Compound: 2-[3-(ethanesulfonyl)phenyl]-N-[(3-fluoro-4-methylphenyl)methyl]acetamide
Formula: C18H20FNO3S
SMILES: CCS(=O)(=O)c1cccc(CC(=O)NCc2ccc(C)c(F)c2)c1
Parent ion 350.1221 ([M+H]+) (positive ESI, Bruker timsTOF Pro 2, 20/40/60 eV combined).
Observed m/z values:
Mz:77.039 height:7, Mz:103.054 height:11, Mz:123.061 height:100, Mz:350.122 height:5
Collision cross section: 185.6
